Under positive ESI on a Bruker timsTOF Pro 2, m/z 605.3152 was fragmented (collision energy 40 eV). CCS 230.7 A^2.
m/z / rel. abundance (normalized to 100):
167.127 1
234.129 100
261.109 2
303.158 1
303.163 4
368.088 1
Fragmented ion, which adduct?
[2M+H]+
Provide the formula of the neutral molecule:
C16H19FN4O
What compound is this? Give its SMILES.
O=C(Cc1ccc(F)cc1)N1CCCCC1Cn1ccnn1
